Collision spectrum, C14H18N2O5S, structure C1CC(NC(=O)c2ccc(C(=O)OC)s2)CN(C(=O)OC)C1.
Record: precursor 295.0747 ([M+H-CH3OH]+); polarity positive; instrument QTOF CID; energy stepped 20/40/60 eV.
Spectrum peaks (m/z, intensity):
168.996 100 C7H5O3S+
295.074 43 C13H15N2O4S+
112.022 30 C5H6NS+
129.048 12
97.982 7 C4H2OS+
168.012 7 C7H6NO2S+
170.992 6
110.990 6 C5H3OS+
141.001 5 C6H5O2S+
252.069 5 C12H14NO3S+
135.081 4
86.006 3
155.028 3
CCS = 164.4
